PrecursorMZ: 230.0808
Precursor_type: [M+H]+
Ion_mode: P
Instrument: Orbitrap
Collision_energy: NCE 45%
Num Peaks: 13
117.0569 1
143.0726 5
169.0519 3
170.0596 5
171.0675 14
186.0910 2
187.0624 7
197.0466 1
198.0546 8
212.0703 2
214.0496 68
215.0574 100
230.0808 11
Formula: C13H11NO3
Smiles: c1cccc(-c2cc(C(=O)O)ccc2OC)n1
Name: 4-methoxy-3-(pyridin-2-yl)benzoic acid
